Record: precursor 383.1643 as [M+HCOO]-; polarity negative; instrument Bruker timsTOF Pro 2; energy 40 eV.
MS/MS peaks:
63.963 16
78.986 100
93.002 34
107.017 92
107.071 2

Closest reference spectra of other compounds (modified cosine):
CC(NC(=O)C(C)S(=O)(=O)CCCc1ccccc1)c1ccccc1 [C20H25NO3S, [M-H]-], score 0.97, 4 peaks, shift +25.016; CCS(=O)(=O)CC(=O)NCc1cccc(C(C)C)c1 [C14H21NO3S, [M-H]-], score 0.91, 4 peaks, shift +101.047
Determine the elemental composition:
C17H26N2O3S
Fragmentation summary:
107.017 C3H7O2S-; 93.002 C2H5O2S-; 78.986 CH3O2S-
Does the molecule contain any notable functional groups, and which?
sulfone; urea; benzene ring; piperidine
Elucidated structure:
C(=O)(NC(C)CS(=O)(=O)CC)N1CCC(c2ccccc2)CC1
